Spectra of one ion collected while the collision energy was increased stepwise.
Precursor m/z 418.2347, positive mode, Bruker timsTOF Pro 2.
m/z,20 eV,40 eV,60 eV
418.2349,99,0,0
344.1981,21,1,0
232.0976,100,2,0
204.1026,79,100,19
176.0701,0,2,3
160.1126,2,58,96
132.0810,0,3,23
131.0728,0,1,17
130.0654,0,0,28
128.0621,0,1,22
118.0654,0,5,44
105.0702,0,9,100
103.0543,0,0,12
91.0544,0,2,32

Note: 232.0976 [C13H14NO3+] is the top peak at low CE, replaced by 105.0702 [C8H9+] once the energy is high.
The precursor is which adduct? [M+H]+
Main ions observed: 344.1981 C19H26N3O3+; 232.0976 C13H14NO3+; 204.1026 C12H14NO2+; 160.1126 C11H14N+; 132.0810 C9H10N+; 131.0728 C9H9N+; 130.0654 C9H8N+; 128.0621 C10H8+
Which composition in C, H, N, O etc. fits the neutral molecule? C22H31N3O5
What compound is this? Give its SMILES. c1cccc(CC(C(=O)N2CCN(C(C)CC(=O)OC)CC2)N2CCCOC2=O)c1
What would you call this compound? methyl 3-{4-[2-(2-oxo-1,3-oxazinan-3-yl)-3-phenylpropanoyl]piperazin-1-yl}butanoate
